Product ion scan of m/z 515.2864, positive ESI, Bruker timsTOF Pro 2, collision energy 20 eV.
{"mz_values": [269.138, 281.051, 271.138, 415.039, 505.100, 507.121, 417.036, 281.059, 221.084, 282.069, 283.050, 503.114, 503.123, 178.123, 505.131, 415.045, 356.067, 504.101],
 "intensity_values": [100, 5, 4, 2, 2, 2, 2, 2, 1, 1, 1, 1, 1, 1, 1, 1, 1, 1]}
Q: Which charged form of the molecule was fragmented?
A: [2M+Na]+
Q: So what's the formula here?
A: C13H18N4O
Q: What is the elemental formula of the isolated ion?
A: C26H36N8NaO2+
Q: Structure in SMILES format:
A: O=C(C1CC=CC1)N1CCCC1Cn1ccnn1
